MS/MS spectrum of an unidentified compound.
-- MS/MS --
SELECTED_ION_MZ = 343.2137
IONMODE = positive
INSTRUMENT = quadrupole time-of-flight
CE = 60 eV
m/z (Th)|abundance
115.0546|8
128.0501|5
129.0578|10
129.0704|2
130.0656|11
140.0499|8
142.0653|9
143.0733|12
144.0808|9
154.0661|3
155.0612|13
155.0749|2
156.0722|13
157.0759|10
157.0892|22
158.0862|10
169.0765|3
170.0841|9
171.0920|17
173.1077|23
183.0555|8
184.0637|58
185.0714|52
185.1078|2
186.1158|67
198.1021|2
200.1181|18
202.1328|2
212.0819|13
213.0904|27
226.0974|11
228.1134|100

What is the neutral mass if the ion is [M+H]+? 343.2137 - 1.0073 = 342.2064 Da.
The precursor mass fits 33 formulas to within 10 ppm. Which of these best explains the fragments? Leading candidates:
C19H26N4O2 +2.5 ppm, 95%
C9H24F2N10O2 +3.6 ppm, 56%
C12H23FN10O +7.0 ppm, 69%
C17H25F3N4 +9.6 ppm, 52%
With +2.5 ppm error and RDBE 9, C19H26N4O2 fits the fragments better than the alternatives.
My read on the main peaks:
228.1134 C13H14N3O+, loss of C6H13NO
212.0819 C12H10N3O+, loss of C7H17NO
200.1181 C12H14N3+, loss of C7H13NO2
186.1158 C12H14N2+, loss of C7H13N2O2
185.0714 C11H9N2O+, loss of C8H18N2O
184.0637 C11H8N2O+, loss of C8H19N2O
173.1077 C11H13N2+, loss of C8H14N2O2
171.0920 C11H11N2+, loss of C8H16N2O2
155.0612 C10H7N2+, loss of C9H20N2O2
Fragment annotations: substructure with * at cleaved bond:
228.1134 *C(=O)NCc1cc(N(C)C)nc2ccccc12
200.1181 *NCc1cc(N(C)C)nc2ccccc12
186.1158 *Cc1cc(N(C)C)nc2ccccc12
185.0714 *C(=O)NCc1cc(*)nc2ccccc12
So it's CC(NC(=O)NCc1cc(N(C)C)nc2ccccc12)C1CCCO1, which fits C19H26N4O2.
